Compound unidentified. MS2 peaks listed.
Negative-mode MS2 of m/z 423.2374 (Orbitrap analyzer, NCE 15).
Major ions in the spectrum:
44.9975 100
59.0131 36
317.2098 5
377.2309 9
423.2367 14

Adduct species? [M+HCOO]-
Neutral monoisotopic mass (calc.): 378.2406
Precursor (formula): C23H35O7-
Interpreted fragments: 377.2309 C22H33O5-, 317.2098 C20H29O3-, 59.0131 C2H3O2-, 44.9975 CHO2-
Label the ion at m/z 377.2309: C22H33O5-
Which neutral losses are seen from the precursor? CH2O2 (formic acid from the adduct) to 377.2309
Are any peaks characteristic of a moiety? 59.0131 = acetate or sugar cross-ring ion
Which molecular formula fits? C22H34O5
Equivalents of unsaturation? 6
Which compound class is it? Prenol lipids / Terpene lactones
Origin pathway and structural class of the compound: Terpenoids; Diterpenoids
Substructures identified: ester, lactone, alcohol
Translate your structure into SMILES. CC(=O)OC1CC(C)C(O)(CCC2=CC(=O)OC2)C2(C)CCCC(C)(C)C12
What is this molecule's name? vitexilactone
